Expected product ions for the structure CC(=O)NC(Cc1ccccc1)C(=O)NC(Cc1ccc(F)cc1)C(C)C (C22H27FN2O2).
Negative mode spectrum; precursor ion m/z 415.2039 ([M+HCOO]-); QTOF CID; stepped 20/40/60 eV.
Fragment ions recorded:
m=369.1981 h=100 C22H26FN2O2-;
m=327.1875 h=4 C20H24FN2O-;
m=310.1613 h=42 C20H21FNO-;
m=239.0885 h=2;
m=235.1246 h=2;
m=200.1076 h=4 C13H14NO-;
m=146.0610 h=4 C9H8NO-;
m=109.0456 h=15 C7H6F-
